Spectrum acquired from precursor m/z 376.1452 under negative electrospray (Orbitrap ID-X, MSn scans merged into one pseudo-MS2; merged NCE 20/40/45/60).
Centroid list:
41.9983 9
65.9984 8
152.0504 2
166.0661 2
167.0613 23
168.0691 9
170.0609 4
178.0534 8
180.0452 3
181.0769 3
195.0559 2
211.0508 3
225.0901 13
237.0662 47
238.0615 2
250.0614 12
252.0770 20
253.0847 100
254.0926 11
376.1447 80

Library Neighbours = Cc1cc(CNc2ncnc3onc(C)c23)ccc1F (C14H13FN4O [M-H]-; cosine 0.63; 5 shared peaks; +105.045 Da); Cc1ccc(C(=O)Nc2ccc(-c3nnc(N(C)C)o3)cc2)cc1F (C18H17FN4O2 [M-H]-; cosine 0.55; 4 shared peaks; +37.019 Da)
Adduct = [M-H]-
Candidate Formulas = C15H25F2N5S2 (+1.4 ppm), C13H27F3N3O2PS (+2.9 ppm), C15H30Cl2FNO4 (-3.0 ppm), C22H20FN3O2 (-3.9 ppm); 48 CHNOPSFCl formulas within 5 ppm
Formula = C22H20FN3O2
Fragments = 253.0847 C14H11N3O2-, 237.0662 C14H9N2O2-, 167.0613 C11H7N2-
Class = Organic acids and derivatives > Carboxylic acids and derivatives > Amino acids, peptides, and analogues
Groups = imide, benzene ring, indole, aryl fluoride
Smiles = [nH]1c(C)c(C2=C(NCCc3ccc(F)cc3)C(=O)N(C)C2=O)c2ccccc12
Name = IM-12
